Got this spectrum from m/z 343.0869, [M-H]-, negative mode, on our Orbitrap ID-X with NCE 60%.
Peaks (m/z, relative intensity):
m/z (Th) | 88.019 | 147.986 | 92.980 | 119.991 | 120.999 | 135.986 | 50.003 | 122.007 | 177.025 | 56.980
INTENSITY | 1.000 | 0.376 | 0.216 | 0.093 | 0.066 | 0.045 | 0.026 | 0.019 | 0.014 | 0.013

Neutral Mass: 344.0943
Fragments: 147.986 C7H2NOS-, 135.986 C6H2NOS-, 120.999 C6H3NS-, 119.991 C6H2NS-
Formula: C16H16N4O3S
Rdbe: 11
Smiles: N(Cc1ccnn1C)(C(=O)c1cc2scc(C(=O)O)c2[nH]1)C1CC1
